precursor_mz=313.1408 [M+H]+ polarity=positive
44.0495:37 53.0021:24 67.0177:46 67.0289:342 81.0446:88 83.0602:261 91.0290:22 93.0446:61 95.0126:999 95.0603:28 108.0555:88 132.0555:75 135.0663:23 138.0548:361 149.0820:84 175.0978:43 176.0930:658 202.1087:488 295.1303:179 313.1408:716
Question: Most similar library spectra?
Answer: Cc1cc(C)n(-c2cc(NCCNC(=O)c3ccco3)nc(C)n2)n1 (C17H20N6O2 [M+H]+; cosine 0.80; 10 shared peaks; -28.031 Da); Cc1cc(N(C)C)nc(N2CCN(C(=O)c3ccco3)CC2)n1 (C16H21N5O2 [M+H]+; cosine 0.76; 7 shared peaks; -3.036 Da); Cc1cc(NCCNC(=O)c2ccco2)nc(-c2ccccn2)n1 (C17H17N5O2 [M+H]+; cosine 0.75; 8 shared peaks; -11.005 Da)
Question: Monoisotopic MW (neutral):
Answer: 312.1335
Question: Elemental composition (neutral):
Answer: C15H16N6O2
Question: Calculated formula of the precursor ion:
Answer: C15H17N6O2+
Question: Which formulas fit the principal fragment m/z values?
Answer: 202.1087 C10H12N5+, 176.0930 C8H10N5+, 95.0126 C5H3O2+
Question: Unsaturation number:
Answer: 11
Question: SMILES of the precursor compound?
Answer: Cc1nccn1-c1cc(NCCNC(=O)c2ccco2)ncn1
Question: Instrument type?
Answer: Orbitrap ID-X, MSn scans merged into one pseudo-MS2
Question: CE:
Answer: NCE 20/40/45/60 merged
